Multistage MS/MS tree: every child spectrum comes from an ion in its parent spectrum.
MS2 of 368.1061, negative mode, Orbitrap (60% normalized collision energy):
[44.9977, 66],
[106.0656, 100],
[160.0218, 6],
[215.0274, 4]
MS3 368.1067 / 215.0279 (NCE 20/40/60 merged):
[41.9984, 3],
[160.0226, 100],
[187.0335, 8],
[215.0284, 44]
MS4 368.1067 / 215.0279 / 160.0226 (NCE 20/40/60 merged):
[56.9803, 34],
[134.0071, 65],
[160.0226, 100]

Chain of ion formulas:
C19H18N3O3S-, minus C8H11NO2 gives C11H7N2OS-, minus C2HNO gives C9H6NS-
- What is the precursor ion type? [M+HCOO]-
- Predicted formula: C18H17N3OS
- Propose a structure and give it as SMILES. Cc1cccc(NC(=O)NCc2cncc(-c3ccsc3)c2)c1
